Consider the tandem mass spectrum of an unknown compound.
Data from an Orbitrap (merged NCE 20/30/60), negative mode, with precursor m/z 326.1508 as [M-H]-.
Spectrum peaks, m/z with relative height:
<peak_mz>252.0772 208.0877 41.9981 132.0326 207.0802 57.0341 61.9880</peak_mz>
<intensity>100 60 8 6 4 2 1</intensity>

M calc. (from [M-H]-): 326.1508 + 1.0073 = 327.1581 Da
18 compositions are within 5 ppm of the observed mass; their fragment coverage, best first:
C18H21N3O3 -0.7 ppm, 100%
C12H22N7O2P +2.5 ppm, 99%
C11H18FN9O2 +4.1 ppm, 99%
C10H25N5O5S +1.3 ppm, 97%
C13H22ClN7O +2.0 ppm, 64%
Result: C18H21N3O3 (-0.7 ppm, RDBE 10). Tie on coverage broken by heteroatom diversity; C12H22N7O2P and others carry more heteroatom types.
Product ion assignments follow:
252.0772 C14H10N3O2-, loss of C4H10O
208.0877 C13H10N3-, loss of C5H10O3
207.0802 C13H9N3-, loss of C5H11O3
132.0326 C7H4N2O-, loss of C11H16NO2
41.9981 CNO-, loss of C17H20N2O2; cyanate
Candidate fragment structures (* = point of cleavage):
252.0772 *C(=O)Nc1ccccc1NC(=O)c1ccc(N)cc1
What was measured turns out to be CC(C)(C)OC(=O)Nc1ccccc1NC(=O)c1ccc(N)cc1, i.e. C18H21N3O3.
